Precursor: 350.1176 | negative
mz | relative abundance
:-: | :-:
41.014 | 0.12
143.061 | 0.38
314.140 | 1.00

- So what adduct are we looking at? [M+Cl]-
- Assigned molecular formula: C19H17N5
- Losses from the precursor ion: ClH (hydrogen chloride) to 314.140
- What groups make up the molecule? aniline nitrogen, nitrile, guanidine, benzene ring, pyridine
- Predicted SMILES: CC(N=C(NC#N)Nc1cccc2ncccc12)c1ccccc1
- MS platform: Orbitrap ID-X
- CE: stepped or merged NCE 15/20/60
